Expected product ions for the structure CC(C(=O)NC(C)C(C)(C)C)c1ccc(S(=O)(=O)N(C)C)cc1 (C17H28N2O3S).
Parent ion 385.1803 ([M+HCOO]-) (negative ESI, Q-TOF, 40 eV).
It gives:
|Mass|Abund|Annotation|
|---:|---:|---:|
|167.016|2|C8H7O2S-|
|168.025|100|C8H8O2S-|
|212.076|31|C10H14NO2S-|
|212.083|8||
CCS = 191.4
